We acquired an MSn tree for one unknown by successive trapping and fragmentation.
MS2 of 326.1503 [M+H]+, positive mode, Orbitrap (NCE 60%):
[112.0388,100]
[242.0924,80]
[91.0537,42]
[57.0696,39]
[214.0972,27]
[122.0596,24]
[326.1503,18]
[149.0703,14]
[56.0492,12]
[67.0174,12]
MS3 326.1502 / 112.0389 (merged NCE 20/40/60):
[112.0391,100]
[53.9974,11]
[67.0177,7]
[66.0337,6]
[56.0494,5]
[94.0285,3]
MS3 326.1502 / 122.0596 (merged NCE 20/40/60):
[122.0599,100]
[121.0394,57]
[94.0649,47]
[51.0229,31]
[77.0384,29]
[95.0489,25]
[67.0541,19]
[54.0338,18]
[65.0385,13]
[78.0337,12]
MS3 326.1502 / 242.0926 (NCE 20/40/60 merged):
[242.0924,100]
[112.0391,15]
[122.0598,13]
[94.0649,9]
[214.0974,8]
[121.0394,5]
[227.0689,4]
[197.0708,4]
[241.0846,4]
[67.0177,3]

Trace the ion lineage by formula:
C18H20N3O3+, minus C11H12N2O2 gives C7H8NO+
C18H20N3O3+, minus C5H8O gives C13H12N3O2+
Formula: C18H19N3O3
Smiles: n1cccc2oc(-c3cc(NC(=O)CC(C)C)cc(C)c3O)nc12
